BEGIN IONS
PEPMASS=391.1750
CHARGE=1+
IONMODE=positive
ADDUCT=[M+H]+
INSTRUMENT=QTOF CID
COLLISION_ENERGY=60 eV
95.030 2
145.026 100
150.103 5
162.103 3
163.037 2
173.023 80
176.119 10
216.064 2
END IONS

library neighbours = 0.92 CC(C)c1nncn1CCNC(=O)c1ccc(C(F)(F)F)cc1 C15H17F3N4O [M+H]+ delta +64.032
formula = C20H21F3N4O
fragments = 176.119 C10H14N3+, 173.023 C8H4F3O+, 162.103 C9H12N3+, 150.103 C8H12N3+, 145.026 C7H4F3+
smiles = O=C(c1ccc(C(F)(F)F)cc1)N1CCN(c2ncc3c(n2)CCCC3)CC1
name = 2-{4-[4-(trifluoromethyl)benzoyl]piperazin-1-yl}-5,6,7,8-tetrahydroquinazoline
